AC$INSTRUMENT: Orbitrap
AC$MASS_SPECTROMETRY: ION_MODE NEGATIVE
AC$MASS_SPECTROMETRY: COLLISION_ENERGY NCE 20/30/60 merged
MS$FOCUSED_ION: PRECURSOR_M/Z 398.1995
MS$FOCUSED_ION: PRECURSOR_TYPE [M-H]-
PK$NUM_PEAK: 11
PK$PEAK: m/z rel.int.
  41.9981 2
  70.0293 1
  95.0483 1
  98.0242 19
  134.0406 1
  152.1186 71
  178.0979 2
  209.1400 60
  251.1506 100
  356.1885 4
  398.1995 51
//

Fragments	356.1885 C19H23FN5O-, 251.1506 C12H19N4O2-, 209.1400 C10H17N4O-, 152.1186 C8H14N3-, 98.0242 C4H4NO2-
Formula	C21H26FN5O2
Rdbe	11
Smiles	CC(=O)NC(Cc1c[nH]c2cc(F)ccc12)C(=O)Nc1cc(CC(C)(C)C)[nH]n1
